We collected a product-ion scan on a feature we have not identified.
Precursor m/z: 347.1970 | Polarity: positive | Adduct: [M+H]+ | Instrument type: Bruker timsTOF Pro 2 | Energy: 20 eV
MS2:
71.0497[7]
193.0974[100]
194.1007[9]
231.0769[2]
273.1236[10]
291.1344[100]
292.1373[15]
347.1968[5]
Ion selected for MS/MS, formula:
C19H27N2O4+
What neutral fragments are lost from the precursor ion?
C4H8 (butene) to 291.1344
Top-ranked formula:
C19H26N2O4
What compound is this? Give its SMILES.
CC(C)(C)OC(=O)Nc1cccc2c1CCCN2C(=O)C1CCCO1
